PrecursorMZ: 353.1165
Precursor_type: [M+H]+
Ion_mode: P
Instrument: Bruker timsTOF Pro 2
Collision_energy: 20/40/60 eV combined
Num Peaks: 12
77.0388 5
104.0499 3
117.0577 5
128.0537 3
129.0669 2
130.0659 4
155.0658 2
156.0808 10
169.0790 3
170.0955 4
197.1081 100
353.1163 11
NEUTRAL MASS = 352.1091
PRECURSOR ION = C19H18ClN4O+
FRAGMENTS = 197.1081 C13H13N2+, 77.0388 C6H5+
DIAGNOSTIC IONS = 77.0388 = phenyl
FORMULA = C19H17ClN4O
RDBE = 13
GROUPS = amide, benzene ring, pyridine, pyrazole, aryl chloride
SMILES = O=C(NCc1nn(-c2ccccc2)c2c1CCC2)c1cc(Cl)ccn1
